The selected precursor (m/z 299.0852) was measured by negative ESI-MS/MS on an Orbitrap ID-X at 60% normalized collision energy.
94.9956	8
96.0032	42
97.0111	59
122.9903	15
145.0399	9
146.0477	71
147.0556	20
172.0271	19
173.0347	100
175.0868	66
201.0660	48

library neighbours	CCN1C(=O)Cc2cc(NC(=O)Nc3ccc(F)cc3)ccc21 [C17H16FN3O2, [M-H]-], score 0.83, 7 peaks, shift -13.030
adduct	[M-H]-
neutral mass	300.0932
formula	C16H16N2O2S
smiles	CCN1C(=O)Cc2cc(NC(=O)Cc3cccs3)ccc21
